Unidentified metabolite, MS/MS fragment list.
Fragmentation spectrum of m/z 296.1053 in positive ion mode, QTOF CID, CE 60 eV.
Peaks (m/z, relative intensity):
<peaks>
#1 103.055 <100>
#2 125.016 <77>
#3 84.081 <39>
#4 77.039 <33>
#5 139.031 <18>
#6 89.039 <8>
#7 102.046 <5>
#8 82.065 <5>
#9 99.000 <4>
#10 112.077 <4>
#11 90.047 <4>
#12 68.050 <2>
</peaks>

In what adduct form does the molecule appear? [M+H]+
Elemental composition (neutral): C15H18ClNO3
Give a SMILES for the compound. CC1(C(=O)O)CCN(C(=O)CCc2ccccc2Cl)C1
Structure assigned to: 1-[3-(2-chlorophenyl)propanoyl]-3-methylpyrrolidine-3-carboxylic acid
